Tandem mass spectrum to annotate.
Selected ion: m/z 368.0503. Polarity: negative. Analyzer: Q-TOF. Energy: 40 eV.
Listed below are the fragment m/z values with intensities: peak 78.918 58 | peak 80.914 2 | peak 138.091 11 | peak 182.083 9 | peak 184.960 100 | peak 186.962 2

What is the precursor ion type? [M-H]-
Which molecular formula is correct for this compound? C16H20BrNO4
Identified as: 1-[3-(2-bromo-4-methylphenoxy)propanoyl]piperidine-4-carboxylic acid
Proposed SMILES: Cc1ccc(OCCC(=O)N2CCC(C(=O)O)CC2)c(Br)c1
